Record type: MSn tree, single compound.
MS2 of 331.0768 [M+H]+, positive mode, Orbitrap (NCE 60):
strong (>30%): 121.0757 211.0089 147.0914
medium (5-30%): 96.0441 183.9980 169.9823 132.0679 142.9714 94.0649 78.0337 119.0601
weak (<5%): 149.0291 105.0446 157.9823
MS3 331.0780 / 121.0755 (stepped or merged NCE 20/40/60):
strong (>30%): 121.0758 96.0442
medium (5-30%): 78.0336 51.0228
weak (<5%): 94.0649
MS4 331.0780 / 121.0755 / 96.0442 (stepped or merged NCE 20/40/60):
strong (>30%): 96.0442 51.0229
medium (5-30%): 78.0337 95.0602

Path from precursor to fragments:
C16H16ClN4S+, minus C9H7ClN2S gives C7H9N2+
- Molecular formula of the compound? C16H15ClN4S
- Structure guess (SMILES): Clc1cccc2sc(N3CCN(c4ccccn4)CC3)nc12
- Substance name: 4-chloro-2-[4-(pyridin-2-yl)piperazin-1-yl]-1,3-benzothiazole
